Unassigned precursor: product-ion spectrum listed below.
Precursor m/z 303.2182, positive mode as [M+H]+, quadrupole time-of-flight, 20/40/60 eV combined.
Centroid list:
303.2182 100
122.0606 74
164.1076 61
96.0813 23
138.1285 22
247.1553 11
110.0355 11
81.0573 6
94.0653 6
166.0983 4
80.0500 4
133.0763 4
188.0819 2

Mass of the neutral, [M+H]+ basis: 303.2182 - 1.0073 = 302.2109 Da
We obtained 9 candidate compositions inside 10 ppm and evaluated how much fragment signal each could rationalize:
C17H26N4O +0.9 ppm, 100%
C15H31N2O2P -4.6 ppm, 33%
C10H23FN10 +6.0 ppm, 33%
m/z 166.0983: C8H12N3O+ (C17H26N4O); unassigned (C10H23FN10).
Fragments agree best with C17H26N4O, which has 7 rings plus double bonds and a +0.9 ppm error.
Reading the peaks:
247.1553 C13H19N4O+, loss of butene (C4H8)
164.1076 C10H14NO+, loss of C7H13N3
138.1285 C9H16N+, loss of C8H11N3O
122.0606 C7H8NO+, loss of C10H19N3
110.0355 C4H4N3O+, loss of C13H23N
96.0813 C6H10N+, loss of C11H17N3O
94.0653 C6H8N+, loss of C11H19N3O
Proposed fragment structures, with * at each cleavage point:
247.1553 *n1cc(NC(=O)c2cc(C)n(C(C)C)c2C)cn1
164.1076 *C(=O)c1cc(C)n(C(C)C)c1C
138.1285 *c1cc(C)n(C(C)C)c1C
122.0606 *C(=O)c1cc(C)n(*)c1C
Annotation: Cc1cc(C(=O)Nc2cnn(CC(C)C)c2)c(C)n1C(C)C, C17H26N4O
